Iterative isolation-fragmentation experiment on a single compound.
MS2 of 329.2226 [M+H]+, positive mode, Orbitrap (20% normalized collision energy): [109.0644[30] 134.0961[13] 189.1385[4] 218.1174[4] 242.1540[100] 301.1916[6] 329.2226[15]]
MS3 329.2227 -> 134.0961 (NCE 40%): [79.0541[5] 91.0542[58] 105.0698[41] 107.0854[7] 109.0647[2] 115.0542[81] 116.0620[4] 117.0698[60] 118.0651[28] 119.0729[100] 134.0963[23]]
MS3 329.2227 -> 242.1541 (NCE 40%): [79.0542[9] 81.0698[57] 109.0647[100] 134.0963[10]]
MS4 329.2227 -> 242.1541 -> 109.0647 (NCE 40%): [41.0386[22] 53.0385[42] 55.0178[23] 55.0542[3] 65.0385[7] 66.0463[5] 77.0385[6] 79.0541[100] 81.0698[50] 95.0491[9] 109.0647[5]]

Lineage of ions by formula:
C20H29N2O2+ -(C11H17NO2)-> C9H12N+
C20H29N2O2+ -(C4H9NO)-> C16H20NO+ -(C9H11N)-> C7H9O+
Q: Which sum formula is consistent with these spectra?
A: C20H28N2O2
Q: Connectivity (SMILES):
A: Cc1cccc(C(CNC(=O)C2C3CCCC32)N2CCOCC2)c1
